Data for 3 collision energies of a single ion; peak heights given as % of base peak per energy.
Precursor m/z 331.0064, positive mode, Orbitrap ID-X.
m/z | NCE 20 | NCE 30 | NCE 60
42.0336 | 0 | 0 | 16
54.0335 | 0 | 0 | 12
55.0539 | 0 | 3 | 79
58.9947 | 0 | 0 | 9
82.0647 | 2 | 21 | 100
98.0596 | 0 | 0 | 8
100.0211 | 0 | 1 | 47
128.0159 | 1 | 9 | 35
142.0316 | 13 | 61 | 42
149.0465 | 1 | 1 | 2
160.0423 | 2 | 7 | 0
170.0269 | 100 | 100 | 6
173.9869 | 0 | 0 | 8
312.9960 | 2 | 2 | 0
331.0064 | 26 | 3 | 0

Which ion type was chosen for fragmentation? [M+H]+. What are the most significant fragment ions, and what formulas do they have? 170.0269 C7H8NO2S+; 142.0316 C6H8NOS+; 128.0159 C5H6NOS+; 100.0211 C4H6NS+; 54.0335 C3H4N+; 42.0336 C2H4N+. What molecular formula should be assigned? C13H12Cl2N2O2S. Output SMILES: Cc1nc(SCC(=O)Nc2ccc(Cl)cc2Cl)oc1C.
